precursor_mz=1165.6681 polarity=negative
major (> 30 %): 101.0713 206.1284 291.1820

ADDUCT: [M+HCOO]-
FORMULA: C62H84N14O6
SMILES: CNC(C)C(=O)NC1CCCCC2CCC(C(=O)NC(c3ccccc3)c3cn(CCCCc4ccc(CCCCn5cc(C(NC(=O)C6CCC7CCCCC(NC(=O)C(C)NC)C(=O)N76)c6ccccc6)nn5)cc4)nn3)N2C1=O
INSTRUMENT: Orbitrap ID-X
COLLISION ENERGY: 60% (normalized)
